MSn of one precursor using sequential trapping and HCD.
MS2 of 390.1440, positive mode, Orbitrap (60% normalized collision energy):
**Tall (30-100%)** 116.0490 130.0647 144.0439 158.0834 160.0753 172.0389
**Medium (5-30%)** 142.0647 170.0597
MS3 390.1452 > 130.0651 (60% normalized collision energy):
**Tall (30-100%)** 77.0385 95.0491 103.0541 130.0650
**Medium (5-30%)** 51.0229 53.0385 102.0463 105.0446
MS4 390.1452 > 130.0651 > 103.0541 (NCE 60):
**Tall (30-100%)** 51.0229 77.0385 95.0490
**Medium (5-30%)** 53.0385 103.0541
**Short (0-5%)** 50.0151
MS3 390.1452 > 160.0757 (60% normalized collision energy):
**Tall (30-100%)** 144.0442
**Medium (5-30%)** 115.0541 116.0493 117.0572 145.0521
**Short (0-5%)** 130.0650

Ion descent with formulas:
C22H20N3O4+ -(C13H12N2O4)-> C9H8N+ -(CHN)-> C8H7+
C22H20N3O4+ -(C12H10N2O3)-> C10H10NO+
Question: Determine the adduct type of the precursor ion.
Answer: [M+H]+
Question: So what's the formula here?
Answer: C22H19N3O4
Question: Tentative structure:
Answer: O(C)C(=O)C(Cc1c[nH]c2ccccc12)NC(=O)c1cc(=O)[nH]c2ccccc12
